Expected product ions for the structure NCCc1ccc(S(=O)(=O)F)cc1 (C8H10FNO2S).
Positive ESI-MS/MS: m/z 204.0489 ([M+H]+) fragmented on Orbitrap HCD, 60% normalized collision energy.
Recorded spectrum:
Product m/z: 77.0384 78.0462 91.0541 95.0490 103.0541 104.0619
I: 24 221 29 65 217 999
